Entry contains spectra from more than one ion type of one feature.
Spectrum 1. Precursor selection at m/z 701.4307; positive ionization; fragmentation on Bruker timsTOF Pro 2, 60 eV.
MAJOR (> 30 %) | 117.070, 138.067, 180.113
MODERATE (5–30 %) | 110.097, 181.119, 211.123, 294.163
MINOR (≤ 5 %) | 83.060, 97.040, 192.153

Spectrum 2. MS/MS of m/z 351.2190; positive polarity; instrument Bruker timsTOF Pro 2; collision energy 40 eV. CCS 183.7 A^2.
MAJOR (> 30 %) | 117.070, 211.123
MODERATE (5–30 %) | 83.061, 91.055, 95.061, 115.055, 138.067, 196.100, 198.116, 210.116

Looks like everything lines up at 350.2117 from 701.4307 as [2M+H]+; 350.2117 from 351.2190 as [M+H]+ neutral.
- Composition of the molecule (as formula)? C21H26N4O
- Product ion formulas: from the [2M+H]+ precursor, 294.163 C18H20N3O+, 211.123 C14H15N2+, 180.113 C9H14N3O+, 138.067 C6H8N3O+, 117.070 C9H9+
- Report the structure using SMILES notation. Cn1ccnc1C1C(NCC=Cc2ccccc2)CCC(=O)N1C1CC1
